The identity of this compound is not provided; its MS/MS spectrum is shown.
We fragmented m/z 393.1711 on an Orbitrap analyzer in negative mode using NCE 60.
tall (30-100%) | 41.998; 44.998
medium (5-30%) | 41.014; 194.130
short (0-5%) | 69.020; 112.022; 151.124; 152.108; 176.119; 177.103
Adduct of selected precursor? [M+HCOO]-. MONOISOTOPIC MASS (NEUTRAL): 348.1732. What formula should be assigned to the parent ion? C17H25N6O3S-. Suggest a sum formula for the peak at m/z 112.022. C5H6NS-. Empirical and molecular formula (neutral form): C16H24N6OS. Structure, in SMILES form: Cc1csc(CCNC(=O)CC2(Cn3cnnn3)CCCCC2)n1.
